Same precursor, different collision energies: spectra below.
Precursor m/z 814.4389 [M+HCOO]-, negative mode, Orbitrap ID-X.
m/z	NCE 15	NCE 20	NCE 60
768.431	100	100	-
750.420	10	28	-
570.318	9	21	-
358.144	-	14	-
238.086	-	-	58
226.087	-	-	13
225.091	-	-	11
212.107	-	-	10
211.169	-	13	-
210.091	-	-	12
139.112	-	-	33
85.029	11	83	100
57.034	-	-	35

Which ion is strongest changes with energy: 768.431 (C43H62NO11-) at the low end, 85.029 (C4H5O2-) at the high end.
Write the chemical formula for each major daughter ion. 768.431 C43H62NO11-, 750.420 C43H60NO10-, 139.112 C9H15O-, 85.029 C4H5O2-, 57.034 C3H5O-
Anyone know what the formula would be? C43H63NO11
Assign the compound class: Phenylpropanoids and polyketides > Macrolides and analogues > Milbemycins
In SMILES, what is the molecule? COC1CC(OC2C(C)=CCC3CC(CC4(CCC(C)C(C5CCCCC5)O4)O3)OC(=O)C3C=C(C)C(=NO)C4OCC(=CC=CC2C)C34O)OC(C)C1O
Putative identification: selamectin
